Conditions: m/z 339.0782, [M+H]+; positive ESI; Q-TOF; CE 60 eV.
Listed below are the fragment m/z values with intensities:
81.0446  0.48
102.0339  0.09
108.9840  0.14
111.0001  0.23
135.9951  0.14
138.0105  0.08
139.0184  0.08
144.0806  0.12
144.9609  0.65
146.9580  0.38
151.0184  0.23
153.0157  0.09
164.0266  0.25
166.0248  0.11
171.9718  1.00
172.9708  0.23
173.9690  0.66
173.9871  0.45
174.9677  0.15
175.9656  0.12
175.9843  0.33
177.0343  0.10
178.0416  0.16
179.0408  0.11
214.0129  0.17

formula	C15H16Cl2N4O
smiles	O=C(Cn1cccn1)NC1CCN(c2ccc(Cl)cc2Cl)C1
